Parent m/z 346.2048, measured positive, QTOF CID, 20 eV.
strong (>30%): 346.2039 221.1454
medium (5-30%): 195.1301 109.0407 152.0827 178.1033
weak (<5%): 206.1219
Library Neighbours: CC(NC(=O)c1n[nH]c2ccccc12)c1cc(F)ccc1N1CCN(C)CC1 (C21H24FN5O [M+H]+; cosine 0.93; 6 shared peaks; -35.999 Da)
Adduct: [M+H]+
Candidate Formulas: C16H29FN3O2P (-1.8 ppm), C18H24FN5O (+3.0 ppm), C18H32FNS2 (+4.4 ppm), C13H30F2N3O3P (-5.1 ppm); 25 CHNOPSFCl formulas within 10 ppm
Formula: C18H24FN5O
Smiles: Fc1ccc(N2CCN(C)CC2)c(C(C)NC(=O)c2cn[nH]c2C)c1
Name: N-{1-[5-fluoro-2-(4-methylpiperazin-1-yl)phenyl]ethyl}-5-methyl-1H-pyrazole-4-carboxamide
